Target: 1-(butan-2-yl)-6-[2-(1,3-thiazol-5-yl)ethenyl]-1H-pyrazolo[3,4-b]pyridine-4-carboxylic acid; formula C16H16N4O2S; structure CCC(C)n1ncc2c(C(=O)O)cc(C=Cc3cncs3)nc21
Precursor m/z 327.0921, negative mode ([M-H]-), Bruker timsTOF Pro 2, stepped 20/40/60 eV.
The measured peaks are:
strong (>30%): 283.1028 [C15H15N4S-]
medium (5-30%): 171.0153 198.0253 200.0416 226.0342
weak (<5%): 197.0184 199.0335 227.0470
CCS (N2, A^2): 188.5
